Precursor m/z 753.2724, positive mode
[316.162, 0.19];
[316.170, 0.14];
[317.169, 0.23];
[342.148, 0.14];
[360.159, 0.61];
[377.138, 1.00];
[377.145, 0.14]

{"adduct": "[2M+H]+", "formula": "C16H20N6O3S", "instrument": "Bruker timsTOF Pro 2", "collision_energy": "20/40/60 eV combined", "ccs": "252.3"}
